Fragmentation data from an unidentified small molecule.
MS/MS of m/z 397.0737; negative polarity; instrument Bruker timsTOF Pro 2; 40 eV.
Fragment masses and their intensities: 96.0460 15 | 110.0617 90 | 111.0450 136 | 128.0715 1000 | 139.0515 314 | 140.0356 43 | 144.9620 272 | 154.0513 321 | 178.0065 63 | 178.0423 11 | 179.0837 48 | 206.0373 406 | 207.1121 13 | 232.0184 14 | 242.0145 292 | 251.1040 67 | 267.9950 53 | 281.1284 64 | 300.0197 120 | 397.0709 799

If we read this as [M-H]-, the neutral should be 397.0737 + 1.0073 = 398.0810 Da.
223 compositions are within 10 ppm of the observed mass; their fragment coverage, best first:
C14H21ClFN2O6P 0.0 ppm, 100%
C13H21F2N4O2PS2 -0.5 ppm, 100%
C15H19N4O5PS -1.0 ppm, 100%
C16H19ClN4O4S -1.5 ppm, 100%
C18H20Cl2N2O4 +2.4 ppm, 98%
Rather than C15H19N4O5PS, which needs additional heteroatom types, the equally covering C18H20Cl2N2O4 is selected (+2.4 ppm, RDBE 9).
Annotated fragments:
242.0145 C11H10Cl2NO-, loss of C7H9NO3
206.0373 C11H9ClNO-, loss of C7H10ClNO3
154.0513 C7H8NO3-, loss of C11H11Cl2NO
144.9620 C6H3Cl2-, loss of C12H16N2O4
139.0515 C6H7N2O2-, loss of C12H12Cl2O2
128.0715 C6H10NO2-, loss of C12H9Cl2NO2
111.0450 C6H7O2-, loss of C12H12Cl2N2O2
Substructure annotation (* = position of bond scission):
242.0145 *C1CCCN1C(=O)c1cc(Cl)cc(Cl)c1
154.0513 *C(=O)NC1CCC(C(=O)O)C1
144.9620 *c1cc(Cl)cc(Cl)c1
139.0515 *NC(=O)C1CCCN1C(*)=O
Output: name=(1R,3S)-3-[1-(3,5-dichlorobenzoyl)pyrrolidine-2-amido]cyclopentane-1-carboxylic acid; formula=C18H20Cl2N2O4; smiles=O=C(O)C1CCC(NC(=O)C2CCCN2C(=O)c2cc(Cl)cc(Cl)c2)C1
